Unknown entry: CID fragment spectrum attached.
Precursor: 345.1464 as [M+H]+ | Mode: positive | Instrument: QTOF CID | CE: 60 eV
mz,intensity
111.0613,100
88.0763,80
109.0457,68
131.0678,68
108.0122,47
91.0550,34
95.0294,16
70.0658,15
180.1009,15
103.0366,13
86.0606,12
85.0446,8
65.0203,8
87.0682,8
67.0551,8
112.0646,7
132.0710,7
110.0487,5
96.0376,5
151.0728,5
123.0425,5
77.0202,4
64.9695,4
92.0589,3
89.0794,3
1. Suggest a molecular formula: C13H23F3N2O3S
2. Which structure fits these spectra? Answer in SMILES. O=S(=O)(CCNC1CCC(C(F)(F)F)CC1)N1CCOCC1
